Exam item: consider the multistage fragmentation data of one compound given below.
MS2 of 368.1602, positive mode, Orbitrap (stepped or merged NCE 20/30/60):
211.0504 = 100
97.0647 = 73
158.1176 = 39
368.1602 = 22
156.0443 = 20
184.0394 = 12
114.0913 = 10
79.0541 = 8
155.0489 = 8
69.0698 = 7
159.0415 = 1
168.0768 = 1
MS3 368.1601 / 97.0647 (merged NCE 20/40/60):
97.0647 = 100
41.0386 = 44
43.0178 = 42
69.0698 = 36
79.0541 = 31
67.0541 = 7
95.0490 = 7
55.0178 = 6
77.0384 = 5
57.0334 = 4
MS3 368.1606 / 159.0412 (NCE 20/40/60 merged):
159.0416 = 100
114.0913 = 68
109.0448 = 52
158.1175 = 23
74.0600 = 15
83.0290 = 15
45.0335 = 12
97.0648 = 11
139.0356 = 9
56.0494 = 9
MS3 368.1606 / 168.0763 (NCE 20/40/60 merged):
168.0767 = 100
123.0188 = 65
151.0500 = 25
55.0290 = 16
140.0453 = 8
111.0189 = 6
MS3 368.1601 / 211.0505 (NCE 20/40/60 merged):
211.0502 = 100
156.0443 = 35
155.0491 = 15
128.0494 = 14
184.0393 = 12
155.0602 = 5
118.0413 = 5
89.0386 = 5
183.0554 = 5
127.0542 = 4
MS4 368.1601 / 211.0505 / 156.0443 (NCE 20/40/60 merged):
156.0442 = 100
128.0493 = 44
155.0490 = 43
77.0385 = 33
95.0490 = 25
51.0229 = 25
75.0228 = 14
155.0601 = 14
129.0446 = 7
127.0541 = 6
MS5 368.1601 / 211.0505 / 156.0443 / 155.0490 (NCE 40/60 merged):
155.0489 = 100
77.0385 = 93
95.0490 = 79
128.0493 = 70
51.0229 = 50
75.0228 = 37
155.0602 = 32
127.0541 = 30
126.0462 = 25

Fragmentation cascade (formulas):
C20H22N3O4+, minus C14H13N3O3 gives C6H9O+
C20H22N3O4+, minus C13H12O2 gives C7H10N3O2+
C20H22N3O4+, minus C8H15NO2 gives C12H7N2O2+, minus C2HNO gives C10H6NO+
Adduct	[M+H]+
Formula	C20H21N3O4
Smiles	O=C(c1cn[nH]c1-c1cc2ccccc2o1)N1CCOC2(CCCOC2)C1
